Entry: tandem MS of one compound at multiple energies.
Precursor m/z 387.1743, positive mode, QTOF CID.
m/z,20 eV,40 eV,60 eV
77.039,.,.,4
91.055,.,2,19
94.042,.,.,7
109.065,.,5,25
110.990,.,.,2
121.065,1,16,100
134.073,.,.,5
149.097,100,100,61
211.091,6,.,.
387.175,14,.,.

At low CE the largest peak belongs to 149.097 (C10H13O+); by high CE, 121.065 (C8H9O+) is largest.
Adduct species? [M+H]+
Which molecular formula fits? C21H26N2O3S
What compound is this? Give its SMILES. COc1ccc(C(C)(C)C(=O)N2CCC(NC(=O)c3ccsc3)CC2)cc1
